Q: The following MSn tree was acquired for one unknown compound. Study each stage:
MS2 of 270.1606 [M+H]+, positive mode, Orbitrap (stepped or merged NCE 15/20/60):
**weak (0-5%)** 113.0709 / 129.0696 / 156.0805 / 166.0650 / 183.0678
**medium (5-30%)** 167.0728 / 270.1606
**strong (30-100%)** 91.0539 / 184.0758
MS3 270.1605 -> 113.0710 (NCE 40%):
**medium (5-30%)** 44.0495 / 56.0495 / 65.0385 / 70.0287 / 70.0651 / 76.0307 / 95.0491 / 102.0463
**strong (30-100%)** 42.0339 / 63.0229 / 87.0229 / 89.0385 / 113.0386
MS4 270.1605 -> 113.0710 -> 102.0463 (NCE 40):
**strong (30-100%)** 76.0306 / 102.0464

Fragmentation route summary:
C16H20N3O+ -(C11H11N)-> C5H9N2O+
- MolecularFormula: C16H19N3O
- Translate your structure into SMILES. O=C(c1cccn1Cc1ccccc1)N1CCNCC1
